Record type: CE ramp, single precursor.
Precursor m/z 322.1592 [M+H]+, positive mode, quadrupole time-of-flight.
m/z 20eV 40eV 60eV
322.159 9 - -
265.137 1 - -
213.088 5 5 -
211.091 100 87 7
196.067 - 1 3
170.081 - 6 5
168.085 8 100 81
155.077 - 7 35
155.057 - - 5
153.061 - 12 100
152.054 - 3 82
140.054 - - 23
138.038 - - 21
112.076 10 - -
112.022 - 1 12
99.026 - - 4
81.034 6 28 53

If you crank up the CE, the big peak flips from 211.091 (C10H15N2OS+) to 153.061 (C8H11NS+).
{"fragments": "211.091 C10H15N2OS+; 168.085 C9H14NS+; 155.077 C8H13NS+; 153.061 C8H11NS+; 152.054 C8H10NS+; 140.054 C7H10NS+; 138.038 C7H8NS+; 112.022 C5H6NS+", "formula": "C16H23N3O2S", "smiles": "CN(Cc1ccco1)C(=O)NCCc1nc(C(C)(C)C)cs1"}
